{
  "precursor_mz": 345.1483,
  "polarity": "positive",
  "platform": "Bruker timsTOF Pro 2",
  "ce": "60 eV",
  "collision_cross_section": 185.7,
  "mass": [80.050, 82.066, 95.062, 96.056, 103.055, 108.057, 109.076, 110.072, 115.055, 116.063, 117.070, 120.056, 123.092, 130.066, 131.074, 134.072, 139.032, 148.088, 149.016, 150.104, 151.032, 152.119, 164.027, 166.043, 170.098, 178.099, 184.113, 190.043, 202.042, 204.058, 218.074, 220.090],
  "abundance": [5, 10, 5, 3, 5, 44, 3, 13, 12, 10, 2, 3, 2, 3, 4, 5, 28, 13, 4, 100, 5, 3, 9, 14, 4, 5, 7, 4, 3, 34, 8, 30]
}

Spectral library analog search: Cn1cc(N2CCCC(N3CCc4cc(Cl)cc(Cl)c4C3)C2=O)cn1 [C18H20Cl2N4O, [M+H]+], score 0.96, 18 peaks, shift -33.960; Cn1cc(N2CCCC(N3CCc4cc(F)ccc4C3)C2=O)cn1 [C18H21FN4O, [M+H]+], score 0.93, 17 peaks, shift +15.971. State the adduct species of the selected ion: [M+H]+. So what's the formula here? C18H21ClN4O. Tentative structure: C1Cc2ccc(Cl)cc2CN1C1CCCN(c2cnn(C)c2)C1=O. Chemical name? 3-(7-chloro-1,2,3,4-tetrahydroisoquinolin-2-yl)-1-(1-methyl-1H-pyrazol-4-yl)piperidin-2-one.
